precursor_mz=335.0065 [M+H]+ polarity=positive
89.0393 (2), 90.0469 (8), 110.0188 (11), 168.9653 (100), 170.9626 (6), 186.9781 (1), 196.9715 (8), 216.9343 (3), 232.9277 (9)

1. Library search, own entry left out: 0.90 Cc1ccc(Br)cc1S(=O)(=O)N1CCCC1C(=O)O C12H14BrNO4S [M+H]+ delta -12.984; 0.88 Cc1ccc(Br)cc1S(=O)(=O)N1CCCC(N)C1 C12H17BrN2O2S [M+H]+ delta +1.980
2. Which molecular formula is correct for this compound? C11H15BrN2O3S
3. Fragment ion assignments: 232.9277 C7H6BrO2S+; 168.9653 C7H6Br+; 110.0188 C6H6S+; 90.0469 C7H6+
4. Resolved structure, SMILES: CNC(=O)C(C)NS(=O)(=O)c1ccc(Br)cc1C
5. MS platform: Bruker timsTOF Pro 2
6. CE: 40 eV
7. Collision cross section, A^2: 166.2
